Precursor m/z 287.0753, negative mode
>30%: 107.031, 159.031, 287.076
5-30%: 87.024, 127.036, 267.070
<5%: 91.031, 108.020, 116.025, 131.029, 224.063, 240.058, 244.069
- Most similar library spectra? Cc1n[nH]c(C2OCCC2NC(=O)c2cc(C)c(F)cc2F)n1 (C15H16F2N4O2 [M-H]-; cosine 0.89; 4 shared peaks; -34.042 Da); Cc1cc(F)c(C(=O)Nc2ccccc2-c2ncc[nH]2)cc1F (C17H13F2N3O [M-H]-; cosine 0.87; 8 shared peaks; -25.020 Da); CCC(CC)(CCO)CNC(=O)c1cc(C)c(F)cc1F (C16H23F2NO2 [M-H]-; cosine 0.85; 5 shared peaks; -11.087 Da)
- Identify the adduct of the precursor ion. [M-H]-
- Composition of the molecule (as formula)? C14H10F2N4O
- Which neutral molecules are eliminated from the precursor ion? FH (hydrogen fluoride) to 267.070
- Detected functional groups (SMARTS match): amide, benzene ring, pyridine, aryl fluoride
- Common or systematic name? 2,4-difluoro-5-methyl-N-{[1,2,4]triazolo[4,3-a]pyridin-6-yl}benzamide
- Output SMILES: Cc1cc(C(=O)Nc2ccc3nncn3c2)c(F)cc1F
- MS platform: Bruker timsTOF Pro 2
- Which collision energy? stepped 20/40/60 eV
- Collision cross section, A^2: 165.0
